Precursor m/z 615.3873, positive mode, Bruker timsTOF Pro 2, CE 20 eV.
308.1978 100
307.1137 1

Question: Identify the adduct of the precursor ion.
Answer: [2M+H]+
Question: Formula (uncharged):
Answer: C16H25N3O3
Question: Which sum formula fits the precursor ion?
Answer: C32H51N6O6+
